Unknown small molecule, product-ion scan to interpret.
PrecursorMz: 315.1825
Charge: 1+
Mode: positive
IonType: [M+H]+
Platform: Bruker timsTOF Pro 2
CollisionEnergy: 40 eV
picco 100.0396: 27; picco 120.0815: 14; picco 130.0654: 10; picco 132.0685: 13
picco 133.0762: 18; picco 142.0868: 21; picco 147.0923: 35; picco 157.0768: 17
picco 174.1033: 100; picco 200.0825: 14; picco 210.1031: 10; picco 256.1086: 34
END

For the [M+H]+ case the neutral comes to 315.1825 - 1.0073 = 314.1752 Da.
Only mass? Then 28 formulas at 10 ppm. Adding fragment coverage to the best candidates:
C10H22N10S +0.8 ppm, 78%
C8H24FN8O2P +2.7 ppm, 90%
C17H22N4O2 +3.0 ppm, 100%
C10H19FN10O +7.9 ppm, 69%
C12H20F2N8 -8.5 ppm, 64%
C17H22N4O2 (+3.0 ppm, RDBE 9) gives the best fit to the product ions.
Fragment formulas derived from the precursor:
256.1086 C14H14N3O2+, loss of C3H9N
210.1031 C13H12N3+, loss of C4H11NO2
200.0825 C11H10N3O+, loss of C6H13NO
174.1033 C10H12N3+, loss of C7H11NO2
157.0768 C10H9N2+, loss of C7H14N2O2
142.0868 C7H12NO2+, loss of C10H11N3
100.0396 C4H6NO2+, loss of C13H17N3
Each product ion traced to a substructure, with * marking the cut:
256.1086 *C(=O)CCC(=O)Nc1ccnn1-c1ccccc1C
200.0825 *C(=O)Nc1ccnn1-c1ccccc1C
174.1033 *Nc1ccnn1-c1ccccc1C
157.0768 *c1ccnn1-c1ccccc1C
Hence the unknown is c1cccc(-n2nccc2NC(=O)CCC(=O)NCCC)c1C, corresponding to C17H22N4O2.
